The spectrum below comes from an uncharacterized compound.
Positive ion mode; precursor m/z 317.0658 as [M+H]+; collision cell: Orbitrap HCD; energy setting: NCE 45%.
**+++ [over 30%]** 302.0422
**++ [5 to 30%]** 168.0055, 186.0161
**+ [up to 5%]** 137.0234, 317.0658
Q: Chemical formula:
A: C16H12O7
Q: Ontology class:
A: O-methylated flavonoids
Q: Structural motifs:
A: phenol; methoxy; benzene ring
Q: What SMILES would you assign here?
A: COc1c(O)cc2oc(-c3ccc(O)c(O)c3)cc(=O)c2c1O
Q: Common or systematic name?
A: 6-Methoxyluteolin
Q: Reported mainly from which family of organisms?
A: Asteraceae
